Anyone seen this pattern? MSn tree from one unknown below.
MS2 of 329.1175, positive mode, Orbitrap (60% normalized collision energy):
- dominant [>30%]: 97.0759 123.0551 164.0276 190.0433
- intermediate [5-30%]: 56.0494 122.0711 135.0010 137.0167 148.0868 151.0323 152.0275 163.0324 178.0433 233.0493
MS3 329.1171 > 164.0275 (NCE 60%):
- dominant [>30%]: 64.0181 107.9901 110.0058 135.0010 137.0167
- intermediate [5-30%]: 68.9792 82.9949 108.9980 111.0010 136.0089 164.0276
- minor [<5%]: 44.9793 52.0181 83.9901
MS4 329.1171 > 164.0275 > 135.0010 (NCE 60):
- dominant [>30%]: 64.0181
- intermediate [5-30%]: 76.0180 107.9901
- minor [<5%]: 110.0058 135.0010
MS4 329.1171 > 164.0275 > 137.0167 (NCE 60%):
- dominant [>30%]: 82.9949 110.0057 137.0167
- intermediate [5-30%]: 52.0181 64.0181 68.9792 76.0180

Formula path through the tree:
C15H17N6OS+ -(C8H11N3O)-> C7H6N3S+ -(CH3N)-> C6H3N2S+
C15H17N6OS+ -(C8H11N3O)-> C7H6N3S+ -(CHN)-> C6H5N2S+
State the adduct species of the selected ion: [M+H]+
What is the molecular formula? C15H16N6OS
Give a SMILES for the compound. Cc1cc(C(=O)NC2CN(c3ncnc4ccsc34)C2)n(C)n1
